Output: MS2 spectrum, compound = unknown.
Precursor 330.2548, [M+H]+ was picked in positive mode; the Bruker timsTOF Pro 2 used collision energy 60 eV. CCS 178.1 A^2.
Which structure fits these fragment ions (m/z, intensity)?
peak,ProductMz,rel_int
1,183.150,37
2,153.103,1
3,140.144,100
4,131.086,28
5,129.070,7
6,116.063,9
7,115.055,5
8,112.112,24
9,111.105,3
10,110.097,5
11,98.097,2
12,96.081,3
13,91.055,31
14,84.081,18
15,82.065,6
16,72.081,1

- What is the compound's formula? C20H31N3O
- Give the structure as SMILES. CCN1CCC(CCNC(=O)NC2(C)Cc3ccccc3C2)CC1
